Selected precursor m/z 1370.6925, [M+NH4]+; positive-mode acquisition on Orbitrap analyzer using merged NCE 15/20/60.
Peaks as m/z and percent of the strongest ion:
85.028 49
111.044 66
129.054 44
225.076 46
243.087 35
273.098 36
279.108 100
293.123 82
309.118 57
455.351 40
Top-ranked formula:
C64H104O30
Chemical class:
Prenol lipids / Terpene glycosides
Q: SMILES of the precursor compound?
CC1OC(OC2C(OC3CCC4(C)C(CCC5(C)C4CC=C4C6CC(C)(C)CCC6(C(=O)OC6OCC(O)C(O)C6OC6OC(C)C(OC7OC(CO)C(O)C(O)C7O)C(O)C6O)C(O)CC45C)C3(C)C)OC(CO)C(OC3OCC(O)C(O)C3O)C2O)C(O)C(O)C1O
What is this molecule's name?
Helianthoside 2
